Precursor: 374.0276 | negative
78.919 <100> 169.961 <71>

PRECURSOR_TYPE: [M+Cl]-. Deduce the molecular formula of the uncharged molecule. C14H18BrN3O2. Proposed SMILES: NC(=O)C1CCN(CC(=O)Nc2ccc(Br)cc2)CC1. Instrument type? Orbitrap ID-X. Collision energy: NCE 60%.
